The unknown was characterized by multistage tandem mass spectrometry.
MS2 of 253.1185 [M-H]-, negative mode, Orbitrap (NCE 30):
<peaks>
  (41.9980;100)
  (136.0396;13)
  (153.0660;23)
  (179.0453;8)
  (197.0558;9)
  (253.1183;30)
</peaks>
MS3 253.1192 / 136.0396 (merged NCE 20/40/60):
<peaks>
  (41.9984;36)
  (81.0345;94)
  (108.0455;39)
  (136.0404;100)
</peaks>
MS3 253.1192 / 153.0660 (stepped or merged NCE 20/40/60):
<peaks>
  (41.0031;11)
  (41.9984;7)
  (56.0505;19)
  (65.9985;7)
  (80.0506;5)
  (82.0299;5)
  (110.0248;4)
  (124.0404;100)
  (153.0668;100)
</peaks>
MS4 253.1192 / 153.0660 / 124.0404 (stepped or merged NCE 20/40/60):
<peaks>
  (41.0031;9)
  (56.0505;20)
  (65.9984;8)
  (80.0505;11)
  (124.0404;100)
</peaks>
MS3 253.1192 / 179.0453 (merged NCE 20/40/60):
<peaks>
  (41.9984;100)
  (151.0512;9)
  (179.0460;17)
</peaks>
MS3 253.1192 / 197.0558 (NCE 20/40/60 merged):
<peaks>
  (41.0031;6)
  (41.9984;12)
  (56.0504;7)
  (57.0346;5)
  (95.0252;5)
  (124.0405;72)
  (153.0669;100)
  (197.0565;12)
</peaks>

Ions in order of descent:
C12H17N2O4-, minus C5H11NO2 gives C7H6NO2-
C12H17N2O4-, minus C5H8O2 gives C7H9N2O2-, minus CH3N gives C6H6NO2-
C12H17N2O4-, minus C4H10O gives C8H7N2O3-
C12H17N2O4-, minus C4H8 gives C8H9N2O4-
Formula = C12H18N2O4
Smiles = CC(C)(C)OC(=O)N1CC2(CC(=O)CC(=O)N2)C1
